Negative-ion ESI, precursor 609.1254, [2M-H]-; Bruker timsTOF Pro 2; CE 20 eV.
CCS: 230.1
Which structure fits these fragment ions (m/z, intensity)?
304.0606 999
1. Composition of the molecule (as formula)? C13H11F4NO3
2. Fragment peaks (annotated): 304.0606 C13H10F4NO3-
